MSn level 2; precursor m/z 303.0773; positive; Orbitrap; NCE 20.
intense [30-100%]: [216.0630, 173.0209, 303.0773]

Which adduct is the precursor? [M+H]+
Which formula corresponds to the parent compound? C13H13F3N2OS
Give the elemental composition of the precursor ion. C13H14F3N2OS+
Note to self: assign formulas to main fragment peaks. 216.0630 C10H9F3NO+; 173.0209 C8H4F3O+
Which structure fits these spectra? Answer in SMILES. CCSC1=NCCN1C(=O)c1ccc(C(F)(F)F)cc1
